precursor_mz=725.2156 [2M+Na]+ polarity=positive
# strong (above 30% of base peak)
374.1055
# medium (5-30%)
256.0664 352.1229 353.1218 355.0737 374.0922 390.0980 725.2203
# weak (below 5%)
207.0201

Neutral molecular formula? C17H21NO5S. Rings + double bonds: 8. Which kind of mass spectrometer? Bruker timsTOF Pro 2. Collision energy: 20/40/60 eV combined. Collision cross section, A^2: 246.0.
